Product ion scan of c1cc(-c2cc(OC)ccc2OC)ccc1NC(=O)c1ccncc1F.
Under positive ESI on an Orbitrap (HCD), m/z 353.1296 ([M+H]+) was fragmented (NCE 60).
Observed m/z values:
96.024;25 "C5H3FN+"
97.032;23 "C5H4FN+"
98.040;70 "C5H5FN+"
124.019;100 "C6H3FNO+"
198.092;7 "C13H12NO+"
199.063;6
201.055;13
214.087;9 "C13H12NO2+"
